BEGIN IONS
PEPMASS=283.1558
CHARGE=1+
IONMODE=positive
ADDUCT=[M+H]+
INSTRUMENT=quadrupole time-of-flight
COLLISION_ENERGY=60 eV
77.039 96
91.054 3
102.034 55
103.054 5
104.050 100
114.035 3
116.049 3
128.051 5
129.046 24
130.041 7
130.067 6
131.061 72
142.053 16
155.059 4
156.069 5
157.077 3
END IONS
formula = C16H18N4O
groups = aniline nitrogen, nitrile, benzene ring
smiles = CC(C)(C)c1noc(C2CN(c3ccccc3C#N)C2)n1
